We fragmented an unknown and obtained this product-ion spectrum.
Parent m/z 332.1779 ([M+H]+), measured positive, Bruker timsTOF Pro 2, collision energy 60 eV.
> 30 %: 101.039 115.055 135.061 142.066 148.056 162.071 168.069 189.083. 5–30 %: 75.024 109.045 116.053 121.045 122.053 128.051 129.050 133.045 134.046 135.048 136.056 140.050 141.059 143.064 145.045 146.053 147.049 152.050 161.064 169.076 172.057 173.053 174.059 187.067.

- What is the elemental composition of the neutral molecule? C18H22FN3O2
- Annotated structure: N(C(=O)CC1(COC)CC1)C(C)c1ccc(-n2cccn2)c(F)c1
